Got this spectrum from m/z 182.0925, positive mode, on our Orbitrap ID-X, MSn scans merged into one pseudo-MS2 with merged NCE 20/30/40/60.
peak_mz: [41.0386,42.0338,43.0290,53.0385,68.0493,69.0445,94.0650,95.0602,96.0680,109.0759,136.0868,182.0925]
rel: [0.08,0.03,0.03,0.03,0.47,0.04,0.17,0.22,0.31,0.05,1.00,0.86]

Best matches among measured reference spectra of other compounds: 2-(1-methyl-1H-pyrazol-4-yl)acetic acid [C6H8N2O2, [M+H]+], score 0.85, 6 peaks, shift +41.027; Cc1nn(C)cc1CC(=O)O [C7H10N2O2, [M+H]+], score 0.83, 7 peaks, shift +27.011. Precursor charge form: [M+H]+. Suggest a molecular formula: C8H11N3O2. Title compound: 2-(3-cyclopropyl-1-methyl-1H-1,2,4-triazol-5-yl)acetic acid. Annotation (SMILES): Cn1nc(C2CC2)nc1CC(=O)O.
